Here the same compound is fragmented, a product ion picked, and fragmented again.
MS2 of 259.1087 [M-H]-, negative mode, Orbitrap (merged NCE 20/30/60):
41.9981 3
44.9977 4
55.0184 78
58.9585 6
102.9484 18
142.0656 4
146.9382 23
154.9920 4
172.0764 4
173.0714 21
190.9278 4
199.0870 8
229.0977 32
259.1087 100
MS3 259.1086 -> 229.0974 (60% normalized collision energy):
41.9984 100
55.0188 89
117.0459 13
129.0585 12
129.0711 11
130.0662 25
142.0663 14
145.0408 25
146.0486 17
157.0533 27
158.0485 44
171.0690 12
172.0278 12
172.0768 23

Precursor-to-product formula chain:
C14H15N2O3- -(CH2O)-> C13H13N2O2-
Formula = C14H16N2O3
Smiles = CN1Cc2c(NC(=O)C3(C)COC3)cccc2C1=O
Name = 3-methyl-N-(2-methyl-1-oxo-2,3-dihydro-1H-isoindol-4-yl)oxetane-3-carboxamide
